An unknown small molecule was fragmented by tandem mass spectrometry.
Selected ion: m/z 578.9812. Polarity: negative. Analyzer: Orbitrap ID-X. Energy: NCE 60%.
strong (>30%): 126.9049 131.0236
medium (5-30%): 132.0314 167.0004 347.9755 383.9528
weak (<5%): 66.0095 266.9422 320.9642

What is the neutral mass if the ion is [M+Cl]-? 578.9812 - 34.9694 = 544.0118 Da.
The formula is C18H18ClIN6O4 (-0.9 ppm, RDBE 12).
Identify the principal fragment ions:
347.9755 C12H7IN5-, loss of C6H11Cl2NO4
167.0004 C5H2ClN5-, loss of C13H16ClINO4
132.0314 C5H2N5-, loss of C13H16Cl2INO4
131.0236 C5HN5-, loss of C13H17Cl2INO4
126.9049 I-, loss of C18H18Cl2N6O4; iodide
Substructure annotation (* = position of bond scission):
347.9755 *c1nc(NCc2cccc(I)c2)c2ncn(*)c2n1
167.0004 *Nc1nc(Cl)nc2c1ncn2*
State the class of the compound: Nucleosides, nucleotides, and analogues / Purine nucleosides
The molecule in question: 2-Cl-IB-Meca (C18H18ClIN6O4), SMILES CNC(=O)C1OC(n2cnc3c(NCc4cccc(I)c4)nc(Cl)nc32)C(O)C1O.
